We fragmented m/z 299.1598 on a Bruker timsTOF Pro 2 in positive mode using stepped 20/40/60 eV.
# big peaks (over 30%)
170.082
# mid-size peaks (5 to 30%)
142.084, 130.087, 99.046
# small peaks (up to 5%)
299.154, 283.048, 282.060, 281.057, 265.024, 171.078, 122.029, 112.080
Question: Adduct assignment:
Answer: [M+H]+
Question: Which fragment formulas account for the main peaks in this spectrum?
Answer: 170.082 C8H12NO3+, 142.084 C7H12NO2+, 130.087 C6H12NO2+
Question: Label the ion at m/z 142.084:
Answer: C7H12NO2+
Question: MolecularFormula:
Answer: C14H22N2O5
Question: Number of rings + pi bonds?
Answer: 5
Question: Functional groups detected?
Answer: carboxylic acid; amide; piperidine
Question: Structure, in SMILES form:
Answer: CN(CC(=O)N1CCCC(C(=O)O)C1)C(=O)C1CCOC1
